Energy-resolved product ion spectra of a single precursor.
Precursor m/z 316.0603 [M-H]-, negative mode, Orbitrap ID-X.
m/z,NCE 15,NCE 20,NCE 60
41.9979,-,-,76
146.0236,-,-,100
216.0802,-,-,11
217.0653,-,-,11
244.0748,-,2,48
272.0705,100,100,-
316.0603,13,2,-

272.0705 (C18H10NO2-) is most intense at low collision energy but is overtaken by 146.0236 (C8H4NO2-) at high collision energy.
fragments: 272.0705 C18H10NO2-, 244.0748 C17H10NO-, 216.0802 C16H10N-, 146.0236 C8H4NO2-, 41.9979 CNO-
formula: C19H11NO4
smiles: O=C(O)c1cc2ccccc2cc1N1C(=O)c2ccccc2C1=O
name: 3-(1,3-dioxo-1,3-dihydro-2H-isoindol-2-yl)-2-naphthoic acid
